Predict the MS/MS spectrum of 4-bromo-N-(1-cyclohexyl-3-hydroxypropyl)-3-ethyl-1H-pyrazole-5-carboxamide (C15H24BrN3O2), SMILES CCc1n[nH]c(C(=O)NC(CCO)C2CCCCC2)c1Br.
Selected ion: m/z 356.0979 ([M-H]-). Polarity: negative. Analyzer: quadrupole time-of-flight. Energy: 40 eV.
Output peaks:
116.0501	0.079
117.9314	0.206
143.0389	1.000
157.9490	0.171 = C4H3BrN2-
172.0642	0.423
172.9704	0.160
